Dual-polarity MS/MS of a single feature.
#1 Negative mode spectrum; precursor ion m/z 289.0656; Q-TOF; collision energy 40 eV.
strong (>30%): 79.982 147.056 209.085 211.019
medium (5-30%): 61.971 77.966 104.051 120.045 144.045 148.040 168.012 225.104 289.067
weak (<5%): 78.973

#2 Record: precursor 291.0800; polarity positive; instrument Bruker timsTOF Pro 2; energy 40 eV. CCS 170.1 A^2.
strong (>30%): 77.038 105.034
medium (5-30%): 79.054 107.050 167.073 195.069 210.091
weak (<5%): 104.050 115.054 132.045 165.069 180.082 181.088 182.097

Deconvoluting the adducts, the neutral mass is 290.0729 from 289.0656 as [M-H]-; 290.0727 from 291.0800 as [M+H]+.
- Candidate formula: C14H14N2O3S
- Write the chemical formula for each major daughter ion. from the [M-H]- precursor, 211.019 C8H7N2O3S-, 209.085 C14H11NO-, 168.012 C7H6NO2S-, 104.051 C7H6N-, 79.982 H2NO2S-
- SMILES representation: Cc1ccc(NC(=O)c2ccccc2)cc1S(N)(=O)=O
